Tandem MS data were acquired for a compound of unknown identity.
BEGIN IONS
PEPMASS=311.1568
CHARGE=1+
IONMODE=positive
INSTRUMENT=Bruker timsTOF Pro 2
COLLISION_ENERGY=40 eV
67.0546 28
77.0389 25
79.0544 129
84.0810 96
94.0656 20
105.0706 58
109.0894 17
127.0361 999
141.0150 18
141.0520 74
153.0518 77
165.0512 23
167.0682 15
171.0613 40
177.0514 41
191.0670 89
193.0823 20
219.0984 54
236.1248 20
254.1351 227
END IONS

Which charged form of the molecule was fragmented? [M+H]+. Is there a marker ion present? 84.0810 = tetrahydropyridinium (piperidine type); 77.0389 = phenyl. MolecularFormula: C16H20F2N2O2. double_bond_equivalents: 7. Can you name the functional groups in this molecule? alcohol; urea; benzene ring; piperidine; pyrrolidine; aryl fluoride. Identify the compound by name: 3-[(2,4-difluorophenyl)methyl]-3-hydroxy-N-methyl-8-azabicyclo[3.2.1]octane-8-carboxamide. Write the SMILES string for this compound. CNC(=O)N1C2CCC1CC(O)(Cc1ccc(F)cc1F)C2.
